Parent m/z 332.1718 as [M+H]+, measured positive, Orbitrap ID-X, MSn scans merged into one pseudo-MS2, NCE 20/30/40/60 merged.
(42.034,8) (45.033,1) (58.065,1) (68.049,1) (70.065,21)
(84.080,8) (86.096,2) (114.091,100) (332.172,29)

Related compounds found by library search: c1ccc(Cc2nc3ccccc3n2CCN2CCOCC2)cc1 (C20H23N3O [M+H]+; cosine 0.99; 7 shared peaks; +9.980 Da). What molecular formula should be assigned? C16H21N5O3. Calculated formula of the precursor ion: C16H22N5O3+. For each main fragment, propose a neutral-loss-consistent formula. 114.091 C6H12NO+; 70.065 C4H8N+; 42.034 C2H4N+. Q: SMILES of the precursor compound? O=C(Nc1cnn(CCN2CCOCC2)c1)c1cc(C2CC2)on1.
